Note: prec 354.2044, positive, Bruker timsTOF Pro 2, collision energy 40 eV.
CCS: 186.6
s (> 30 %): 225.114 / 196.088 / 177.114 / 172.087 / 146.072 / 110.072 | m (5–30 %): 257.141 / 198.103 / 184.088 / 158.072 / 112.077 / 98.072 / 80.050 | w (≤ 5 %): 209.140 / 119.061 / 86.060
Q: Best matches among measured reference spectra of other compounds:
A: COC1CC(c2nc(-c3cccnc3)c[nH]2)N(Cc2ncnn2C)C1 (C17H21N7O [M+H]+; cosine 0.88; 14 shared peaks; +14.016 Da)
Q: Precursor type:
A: [M+H]+
Q: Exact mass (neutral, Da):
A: 353.1964
Q: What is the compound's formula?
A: C18H23N7O
Q: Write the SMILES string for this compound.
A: C1(c2nc(-c3cccnc3)c[nH]2)CC(OC)CN1Cc1nnc(C)n1C
